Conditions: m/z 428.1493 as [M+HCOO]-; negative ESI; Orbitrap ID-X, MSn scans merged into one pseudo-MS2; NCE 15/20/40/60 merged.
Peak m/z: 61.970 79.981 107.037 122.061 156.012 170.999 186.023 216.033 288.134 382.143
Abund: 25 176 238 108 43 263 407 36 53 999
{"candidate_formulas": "C16H27ClFNO6 (0.0 ppm), C20H22ClN5O (-0.5 ppm), C17H25N3O5S (-1.0 ppm), C17H22F5NO3 (-2.3 ppm), C10H22FN9O4S (+3.0 ppm); 47 CHNOPSFCl formulas within 5 ppm", "formula": "C17H25N3O5S", "precursor_ion": "C18H26N3O7S-", "class": "Benzenesulfonamides", "groups": "amide; methoxy; tertiary amine; sulfonamide; benzene ring; pyrrolidine", "smiles": "C=CCN1CCCC1CNC(=O)c1cc(S(N)(=O)=O)cc(OC)c1OC", "name": "Veralipride"}
